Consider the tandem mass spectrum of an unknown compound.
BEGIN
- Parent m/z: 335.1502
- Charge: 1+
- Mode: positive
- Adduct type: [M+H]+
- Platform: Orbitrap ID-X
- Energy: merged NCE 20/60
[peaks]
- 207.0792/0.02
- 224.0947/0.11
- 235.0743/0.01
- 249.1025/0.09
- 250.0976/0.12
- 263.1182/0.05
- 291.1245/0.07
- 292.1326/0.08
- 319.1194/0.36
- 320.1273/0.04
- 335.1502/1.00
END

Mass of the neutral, [M+H]+ basis: 335.1502 - 1.0073 = 334.1429 Da
There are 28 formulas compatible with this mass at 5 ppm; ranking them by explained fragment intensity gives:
C19H18N4O2 -0.2 ppm, 100%
C10H20FN8O2P -0.5 ppm, 97%
C9H16F2N10O2 +1.0 ppm, 97%
C11H19F5N4O2 +0.3 ppm, 85%
C11H20ClFN8O -1.0 ppm, 85%
Most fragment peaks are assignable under C19H18N4O2, so it is kept (-0.2 ppm, RDBE 13).
Going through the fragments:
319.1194 C18H15N4O2+, loss of CH4
291.1245 C17H15N4O+, loss of C2H4O
263.1182 C17H15N2O+, loss of C2H4N2O
250.0976 C15H12N3O+, loss of C4H7NO
224.0947 C14H12N2O+, loss of C5H7N2O
For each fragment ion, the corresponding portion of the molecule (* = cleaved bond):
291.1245 *NN=C(c1ccc2nc(-c3ccc(OC)cc3)[nH]c2c1)C(*)C
250.0976 *N=C(*)c1ccc2nc(-c3ccc(OC)cc3)[nH]c2c1
224.0947 *c1ccc2nc(-c3ccc(OC)cc3)[nH]c2c1
Conclusion: pimobendan, C19H18N4O2, COc1ccc(-c2nc3ccc(C4=NNC(=O)CC4C)cc3[nH]2)cc1.
Compound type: Phenylbenzimidazoles
